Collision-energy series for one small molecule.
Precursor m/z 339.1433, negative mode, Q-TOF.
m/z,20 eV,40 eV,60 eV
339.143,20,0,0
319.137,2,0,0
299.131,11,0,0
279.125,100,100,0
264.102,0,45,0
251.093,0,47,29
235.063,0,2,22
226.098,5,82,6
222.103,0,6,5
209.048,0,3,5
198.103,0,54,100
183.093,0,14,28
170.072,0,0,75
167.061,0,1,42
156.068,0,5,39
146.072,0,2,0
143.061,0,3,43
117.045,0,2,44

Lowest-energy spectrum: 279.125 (C16H15N4O-) on top. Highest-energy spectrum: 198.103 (C12H12N3-) on top.
What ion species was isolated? [M-H]-. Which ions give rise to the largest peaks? 299.131 C16H16FN4O-; 279.125 C16H15N4O-; 226.098 C13H12N3O-; 198.103 C12H12N3-; 183.093 C12H11N2-; 170.072 C10H8N3-; 167.061 C11H7N2-; 156.068 C10H8N2-. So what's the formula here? C16H19F3N4O. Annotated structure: C1CCCN(C(=O)N(C)CC(F)(F)F)C1c1nc2ccccc2[nH]1.
